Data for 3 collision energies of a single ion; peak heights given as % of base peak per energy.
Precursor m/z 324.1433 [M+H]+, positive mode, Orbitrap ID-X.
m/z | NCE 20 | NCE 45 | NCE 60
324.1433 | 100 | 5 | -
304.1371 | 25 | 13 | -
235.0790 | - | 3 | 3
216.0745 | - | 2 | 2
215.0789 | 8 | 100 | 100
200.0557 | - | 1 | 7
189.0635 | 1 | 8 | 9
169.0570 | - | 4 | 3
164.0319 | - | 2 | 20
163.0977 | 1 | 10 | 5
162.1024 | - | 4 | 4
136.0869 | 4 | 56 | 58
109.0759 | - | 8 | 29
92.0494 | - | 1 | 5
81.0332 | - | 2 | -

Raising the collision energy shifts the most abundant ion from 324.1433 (C15H17F3N5+) to 215.0789 (C10H10F3N2+).
Q: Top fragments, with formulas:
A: 304.1371 C15H16F2N5+; 215.0789 C10H10F3N2+; 136.0869 C7H10N3+
Q: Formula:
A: C15H16F3N5
Q: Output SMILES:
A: c1ncc(C)c(N2CCN(c3ccc(C(F)(F)F)cn3)CC2)n1
